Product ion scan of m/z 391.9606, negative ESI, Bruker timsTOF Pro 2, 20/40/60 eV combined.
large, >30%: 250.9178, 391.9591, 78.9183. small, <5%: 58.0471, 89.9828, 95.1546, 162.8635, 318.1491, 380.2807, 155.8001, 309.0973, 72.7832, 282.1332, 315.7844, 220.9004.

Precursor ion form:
[M-H]-
Elemental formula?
C13H13BrFNO5S
Calculate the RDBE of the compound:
7
Elucidated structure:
C1CN(C(=O)c2cc(Br)cc(S(C)(=O)=O)c2F)CC1C(=O)O
Compound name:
1-(5-bromo-2-fluoro-3-methanesulfonylbenzoyl)pyrrolidine-3-carboxylic acid
